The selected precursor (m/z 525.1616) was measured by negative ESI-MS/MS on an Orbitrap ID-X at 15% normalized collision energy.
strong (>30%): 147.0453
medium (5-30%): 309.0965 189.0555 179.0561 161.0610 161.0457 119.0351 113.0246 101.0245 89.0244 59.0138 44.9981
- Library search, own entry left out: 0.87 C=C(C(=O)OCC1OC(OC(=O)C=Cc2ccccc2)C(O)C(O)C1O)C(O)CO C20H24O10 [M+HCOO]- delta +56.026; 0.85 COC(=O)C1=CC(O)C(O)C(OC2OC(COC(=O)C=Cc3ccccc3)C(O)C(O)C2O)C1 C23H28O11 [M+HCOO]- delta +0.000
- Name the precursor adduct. [M+HCOO]-
- What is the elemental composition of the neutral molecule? C23H28O11
- Precursor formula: C24H29O13-
- Diagnostic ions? 113.0246 = hexuronic-acid or hexose ring fragment, 59.0138 = acetate or sugar cross-ring ion
- What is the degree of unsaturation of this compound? 10
- Structure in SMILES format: c1ccccc1C=CC(=O)OC1C(OC2CC(C(=O)OC)=CC(O)C2O)OC(CO)C(O)C1O
